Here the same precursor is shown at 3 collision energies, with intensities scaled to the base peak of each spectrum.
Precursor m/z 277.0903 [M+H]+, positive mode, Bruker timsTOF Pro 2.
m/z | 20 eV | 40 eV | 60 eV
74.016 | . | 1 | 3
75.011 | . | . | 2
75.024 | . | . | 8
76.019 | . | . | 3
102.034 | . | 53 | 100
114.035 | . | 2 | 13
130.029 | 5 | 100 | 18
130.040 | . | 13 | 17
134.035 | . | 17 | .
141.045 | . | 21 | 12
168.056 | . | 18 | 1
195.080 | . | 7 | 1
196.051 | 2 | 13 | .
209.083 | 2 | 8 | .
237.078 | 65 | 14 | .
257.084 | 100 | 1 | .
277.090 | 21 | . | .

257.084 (C13H10FN4O+) rules the low-energy spectrum, and 102.034 (C7H4N+) rules the high-energy one.
Propose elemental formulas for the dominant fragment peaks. 257.084 C13H10FN4O+, 237.078 C13H9N4O+, 196.051 C11H6N3O+, 141.045 C6H6FN2O+, 134.035 C6H4N3O+, 130.029 C8H4NO+, 102.034 C7H4N+. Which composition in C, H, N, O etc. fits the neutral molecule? C13H10F2N4O. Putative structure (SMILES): c1cc(C#N)ccc1C(=O)Nc1cnn(C)c1C(F)F.
